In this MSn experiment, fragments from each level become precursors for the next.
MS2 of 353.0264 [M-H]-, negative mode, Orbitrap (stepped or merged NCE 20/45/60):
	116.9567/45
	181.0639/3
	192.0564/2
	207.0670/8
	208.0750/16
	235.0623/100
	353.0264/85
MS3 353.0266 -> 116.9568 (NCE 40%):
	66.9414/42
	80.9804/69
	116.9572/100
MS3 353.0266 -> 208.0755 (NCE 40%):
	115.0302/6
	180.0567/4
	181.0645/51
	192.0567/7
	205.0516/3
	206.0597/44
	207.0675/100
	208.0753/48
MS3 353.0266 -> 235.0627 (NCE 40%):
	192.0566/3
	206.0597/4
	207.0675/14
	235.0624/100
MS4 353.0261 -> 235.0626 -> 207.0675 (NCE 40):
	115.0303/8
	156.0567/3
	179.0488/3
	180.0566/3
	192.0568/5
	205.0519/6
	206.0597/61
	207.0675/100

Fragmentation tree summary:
C17H10ClN4OS- -(C13H8N4O)-> C4H2ClS-
C17H10ClN4OS- -(C5H2ClOS)-> C12H8N4-
C17H10ClN4OS- -(C4H3ClS)-> C13H7N4O- -(CO)-> C12H7N4-
- What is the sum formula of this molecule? C17H11ClN4OS
- Write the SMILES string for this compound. O=C(Nc1ccc(-c2nc3ccncc3[nH]2)cc1)c1cc(Cl)cs1
- Name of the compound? 4-chloro-N-(4-{3H-imidazo[4,5-c]pyridin-2-yl}phenyl)thiophene-2-carboxamide
